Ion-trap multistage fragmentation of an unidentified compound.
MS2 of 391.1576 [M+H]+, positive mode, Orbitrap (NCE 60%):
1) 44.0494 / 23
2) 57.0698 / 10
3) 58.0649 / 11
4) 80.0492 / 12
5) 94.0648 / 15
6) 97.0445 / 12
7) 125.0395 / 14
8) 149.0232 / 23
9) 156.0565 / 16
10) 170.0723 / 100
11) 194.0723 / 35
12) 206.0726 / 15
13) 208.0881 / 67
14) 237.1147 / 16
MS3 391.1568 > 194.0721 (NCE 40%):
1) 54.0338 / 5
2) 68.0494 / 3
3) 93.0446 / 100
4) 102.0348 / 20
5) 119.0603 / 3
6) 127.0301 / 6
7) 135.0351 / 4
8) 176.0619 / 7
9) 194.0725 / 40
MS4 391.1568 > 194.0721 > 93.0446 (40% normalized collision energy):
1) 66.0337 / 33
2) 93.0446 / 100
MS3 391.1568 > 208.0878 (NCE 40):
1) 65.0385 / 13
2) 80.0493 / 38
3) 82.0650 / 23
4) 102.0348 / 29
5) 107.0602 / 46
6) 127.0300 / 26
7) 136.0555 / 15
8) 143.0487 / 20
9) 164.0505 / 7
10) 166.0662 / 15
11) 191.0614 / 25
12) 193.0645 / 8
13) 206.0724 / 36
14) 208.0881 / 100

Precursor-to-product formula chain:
C19H21F2N4O3+ -(C10H12FNO2)-> C9H9FN3O+ -(C4H4FNO)-> C5H5N2+
C19H21F2N4O3+ -(C9H10FNO2)-> C10H11FN3O+
{"formula": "C19H20F2N4O3", "smiles": "Cc1nc(N2CC3CN(C(=O)COc4ccccc4F)CC3C2)[nH]c(=O)c1F"}
